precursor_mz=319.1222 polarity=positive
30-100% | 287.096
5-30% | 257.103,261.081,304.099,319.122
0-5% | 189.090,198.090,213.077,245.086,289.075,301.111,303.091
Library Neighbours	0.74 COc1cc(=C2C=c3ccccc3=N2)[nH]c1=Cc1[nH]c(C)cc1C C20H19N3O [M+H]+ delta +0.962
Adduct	[M+H]+
Candidate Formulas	C15H18N4O2S (-0.4 ppm), C13H20FN2O4P (+1.4 ppm), C10H19ClN8S (+2.3 ppm), C12H16F2N4O4 (+3.0 ppm), C12H25ClFO4P (-4.3 ppm); 29 CHNOPSFCl formulas within 5 ppm
Formula	C15H18N4O2S
Precursor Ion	C15H19N4O2S+
Fragments	304.099 C14H16N4O2S+, 287.096 C14H15N4OS+, 257.103 C13H13N4O2+
Groups	amide, methoxy, aniline nitrogen, thioether, benzene ring, pyrimidine
Smiles	COc1ccc(NC(C)=O)cc1Nc1nc(SC)ncc1C
Name	N-(4-methoxy-3-{[5-methyl-2-(methylsulfanyl)pyrimidin-4-yl]amino}phenyl)acetamide
Instrument	Orbitrap ID-X
Collision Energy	45% (normalized)
